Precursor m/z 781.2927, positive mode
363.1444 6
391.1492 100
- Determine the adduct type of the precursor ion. [2M+H]+
- Determine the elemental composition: C18H17F3N6O
- MS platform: Bruker timsTOF Pro 2
- Collision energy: 20 eV
- Collision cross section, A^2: 256.9
